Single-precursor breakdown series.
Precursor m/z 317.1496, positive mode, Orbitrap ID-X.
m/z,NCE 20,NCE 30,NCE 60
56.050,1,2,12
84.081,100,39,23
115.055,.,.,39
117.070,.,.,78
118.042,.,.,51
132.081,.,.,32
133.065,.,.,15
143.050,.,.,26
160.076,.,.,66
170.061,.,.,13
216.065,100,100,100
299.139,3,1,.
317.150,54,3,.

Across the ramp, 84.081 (C5H10N+) is the base peak at the low end and 216.065 (C12H10NO3+) at the high end.
{"adduct": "[M+H]+", "formula": "C17H20N2O4", "smiles": "O=C1CC(Cc2ccc(C(=O)N3CCCC3CO)cc2)C(=O)N1"}
